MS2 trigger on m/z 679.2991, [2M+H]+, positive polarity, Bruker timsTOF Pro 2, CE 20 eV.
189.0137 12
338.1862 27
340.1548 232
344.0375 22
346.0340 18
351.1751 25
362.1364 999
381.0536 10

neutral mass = 339.1471
formula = C20H21NO4
fragments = 340.1548 C20H22NO4+
